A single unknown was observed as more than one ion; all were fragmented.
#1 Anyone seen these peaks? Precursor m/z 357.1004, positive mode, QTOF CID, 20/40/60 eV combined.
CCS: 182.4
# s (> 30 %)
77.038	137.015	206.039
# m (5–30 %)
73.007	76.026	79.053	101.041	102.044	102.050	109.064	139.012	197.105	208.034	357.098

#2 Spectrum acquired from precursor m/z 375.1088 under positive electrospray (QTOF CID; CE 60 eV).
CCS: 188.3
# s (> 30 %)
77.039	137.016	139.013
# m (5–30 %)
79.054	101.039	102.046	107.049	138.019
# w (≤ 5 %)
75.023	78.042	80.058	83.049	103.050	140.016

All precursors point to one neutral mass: 374.1037 from 357.1004 as [M+H-H2O]+; 374.1015 from 375.1088 as [M+H]+.
So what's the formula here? C19H19ClN2O4
What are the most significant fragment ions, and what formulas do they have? from the [M+H-H2O]+ precursor, 206.039 C11H9ClNO+, 77.038 C6H5+, 73.007 C6H+
SMILES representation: Cc1nc(CNC(=O)C2CC3(C2)CC3C(=O)O)oc1-c1ccc(Cl)cc1
